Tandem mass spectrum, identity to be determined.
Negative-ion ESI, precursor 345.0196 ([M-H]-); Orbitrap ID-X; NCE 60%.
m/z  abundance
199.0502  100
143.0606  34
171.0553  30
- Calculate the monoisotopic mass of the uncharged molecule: 346.0276
- Which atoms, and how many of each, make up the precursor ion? C17H11Cl2N2O2-
- Fragment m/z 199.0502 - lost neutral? C6H4Cl2
- Proposed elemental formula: C17H12Cl2N2O2
- Double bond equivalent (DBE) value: 12
- Top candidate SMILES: Cc1nc2ccccc2nc1OCC(=O)c1ccc(Cl)c(Cl)c1
